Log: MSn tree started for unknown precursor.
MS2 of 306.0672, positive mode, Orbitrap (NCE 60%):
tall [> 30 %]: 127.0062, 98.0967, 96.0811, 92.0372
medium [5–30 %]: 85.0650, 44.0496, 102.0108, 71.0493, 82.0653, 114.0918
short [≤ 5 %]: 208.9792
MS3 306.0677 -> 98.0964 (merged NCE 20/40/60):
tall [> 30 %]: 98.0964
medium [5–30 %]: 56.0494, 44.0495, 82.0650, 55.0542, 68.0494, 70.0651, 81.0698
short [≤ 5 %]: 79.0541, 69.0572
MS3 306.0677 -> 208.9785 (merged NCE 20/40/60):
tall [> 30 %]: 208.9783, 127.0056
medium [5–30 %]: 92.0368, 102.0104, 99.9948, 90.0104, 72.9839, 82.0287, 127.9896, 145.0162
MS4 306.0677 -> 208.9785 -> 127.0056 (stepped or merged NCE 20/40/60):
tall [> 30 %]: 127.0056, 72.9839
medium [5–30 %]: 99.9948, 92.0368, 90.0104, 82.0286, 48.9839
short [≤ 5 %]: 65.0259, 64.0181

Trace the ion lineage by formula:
C11H17ClN3O3S+ -(C5H5ClN2O3S)-> C6H12N+
Adduct: [M+H]+
Formula: C11H16ClN3O3S
Smiles: C1CCN(S(=O)(=O)c2cc(Cl)cnc2N)CCC1O
